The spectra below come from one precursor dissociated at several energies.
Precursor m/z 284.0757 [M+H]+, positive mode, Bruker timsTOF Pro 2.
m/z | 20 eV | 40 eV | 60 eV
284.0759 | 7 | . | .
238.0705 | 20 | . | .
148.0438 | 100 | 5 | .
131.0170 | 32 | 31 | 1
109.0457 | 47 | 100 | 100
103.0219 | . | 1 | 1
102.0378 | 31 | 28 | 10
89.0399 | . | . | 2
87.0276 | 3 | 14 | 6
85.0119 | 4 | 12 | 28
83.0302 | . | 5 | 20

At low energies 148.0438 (C5H10NO2S+) dominates the spectrum; 109.0457 (C7H6F+) does so at high energies.
FRAGMENTS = 238.0705 C12H13FNOS+, 148.0438 C5H10NO2S+, 109.0457 C7H6F+, 102.0378 C4H8NS+, 87.0276 C4H7S+
FORMULA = C13H14FNO3S
SMILES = O=C(Cc1ccc(F)cc1)NC1(C(=O)O)CCSC1
NAME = 3-[2-(4-fluorophenyl)acetamido]thiolane-3-carboxylic acid
